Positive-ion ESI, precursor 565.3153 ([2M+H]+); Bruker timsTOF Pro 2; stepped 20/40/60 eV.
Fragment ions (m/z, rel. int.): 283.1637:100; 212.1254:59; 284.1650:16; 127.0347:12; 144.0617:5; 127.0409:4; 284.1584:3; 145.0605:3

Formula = C15H20F2N2O
Groups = amide, secondary amine, benzene ring, aryl fluoride
Smiles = CNCC(=O)N(Cc1cc(F)ccc1F)C1CCCC1
